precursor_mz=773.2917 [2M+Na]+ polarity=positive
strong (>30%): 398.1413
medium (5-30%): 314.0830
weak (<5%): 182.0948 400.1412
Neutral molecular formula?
C20H25NO4S
Q: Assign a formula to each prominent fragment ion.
314.0830 C15H17NNaO3S+; 182.0948 C11H13NNa+
Which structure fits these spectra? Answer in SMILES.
COc1ccc(S(=O)(=O)N(Cc2ccccc2)C(CO)C2CC2)c(C)c1
Which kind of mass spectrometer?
Bruker timsTOF Pro 2
CE:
60 eV
CCS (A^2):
274.9
